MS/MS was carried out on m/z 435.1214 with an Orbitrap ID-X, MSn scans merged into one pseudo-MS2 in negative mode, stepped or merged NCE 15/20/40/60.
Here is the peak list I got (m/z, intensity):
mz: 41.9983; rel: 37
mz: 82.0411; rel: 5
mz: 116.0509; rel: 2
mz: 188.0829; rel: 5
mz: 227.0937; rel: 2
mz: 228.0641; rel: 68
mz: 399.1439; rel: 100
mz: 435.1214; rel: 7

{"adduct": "[M+Cl]-", "neutral_mass": "400.1511", "candidate_formulas": "C18H20F4N4O2 (-0.6 ppm), C21H19F3N4O (+2.3 ppm), C15H30ClN2O6P (-2.5 ppm), C13H23F3N6O3S (+3.9 ppm), C15H29FN2O5S2 (+4.5 ppm); 67 CHNOPSFCl formulas within 5 ppm", "formula": "C21H19F3N4O", "fragments": "399.1439 C21H18F3N4O-, 228.0641 C11H9F3NO-, 41.9983 CNO-", "diagnostic_ions": "41.9983 = cyanate", "smiles": "n1[nH]c(C)nc1C(NC(=O)C1CC1c1ccc(C(F)(F)F)cc1)c1ccccc1"}
